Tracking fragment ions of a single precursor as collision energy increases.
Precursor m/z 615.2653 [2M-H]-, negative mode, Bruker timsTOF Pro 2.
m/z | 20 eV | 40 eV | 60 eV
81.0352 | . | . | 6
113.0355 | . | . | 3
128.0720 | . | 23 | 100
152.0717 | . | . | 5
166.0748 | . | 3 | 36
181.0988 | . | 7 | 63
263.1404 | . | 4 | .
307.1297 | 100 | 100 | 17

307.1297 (C15H19N2O5-) rules the low-energy spectrum, and 128.0720 (C6H10NO2-) rules the high-energy one.
{"fragments": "307.1297 C15H19N2O5-, 181.0988 C9H13N2O2-, 166.0748 C8H10N2O2-, 128.0720 C6H10NO2-", "formula": "C15H20N2O5", "name": "1-{2-[N-methyl-1-(5-methylfuran-2-yl)formamido]acetyl}piperidine-3-carboxylic acid", "smiles": "Cc1ccc(C(=O)N(C)CC(=O)N2CCCC(C(=O)O)C2)o1"}
